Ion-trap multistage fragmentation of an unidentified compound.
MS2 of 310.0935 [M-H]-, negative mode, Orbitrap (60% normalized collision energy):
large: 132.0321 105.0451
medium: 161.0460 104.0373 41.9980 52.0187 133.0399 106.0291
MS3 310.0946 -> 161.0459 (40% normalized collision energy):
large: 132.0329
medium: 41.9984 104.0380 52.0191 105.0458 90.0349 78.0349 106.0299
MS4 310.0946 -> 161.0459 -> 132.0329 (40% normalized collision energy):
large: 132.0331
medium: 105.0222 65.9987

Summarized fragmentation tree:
C15H12N5O3- -(C8H7NO2)-> C7H5N4O- -(HN2)-> C7H4N2O-
- What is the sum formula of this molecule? C15H13N5O3
- Enter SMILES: COc1ccc(NC(=O)Nc2ccc3[nH]nnc(=O)c3c2)cc1
